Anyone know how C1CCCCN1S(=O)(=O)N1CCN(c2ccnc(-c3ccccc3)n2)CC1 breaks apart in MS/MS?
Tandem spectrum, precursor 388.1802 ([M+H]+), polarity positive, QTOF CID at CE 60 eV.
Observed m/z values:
s, >30%	156.0690 184.0879 185.0955 198.1035
m, 5-30%	82.0535 104.0504 129.0580 155.0613 170.0847 171.0895 172.0883 211.1000 212.1192 239.1301
w, <5%	81.0458 196.0888
CCS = 194.0
